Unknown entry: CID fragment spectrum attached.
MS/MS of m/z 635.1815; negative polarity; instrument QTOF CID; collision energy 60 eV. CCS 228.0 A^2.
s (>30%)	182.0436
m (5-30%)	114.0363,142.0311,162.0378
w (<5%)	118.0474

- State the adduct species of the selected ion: [2M-H]-
- What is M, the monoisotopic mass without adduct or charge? 318.0940
- Molecular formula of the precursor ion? C24H25F6N8O6-
- Assign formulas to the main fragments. 182.0436 C6H7F3NO2-, 142.0311 C6H5FNO2-, 118.0474 C5H6F2N-
- Fragment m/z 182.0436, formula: C6H7F3NO2-
- Elemental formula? C12H13F3N4O3
- What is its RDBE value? 7
- Functional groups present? carboxylic acid; urea; pyrrolidine; pyrimidine; trifluoromethyl
- Connectivity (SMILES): C(=O)(O)C1CN(C(=O)Nc2ccnc(C)n2)CC1C(F)(F)F
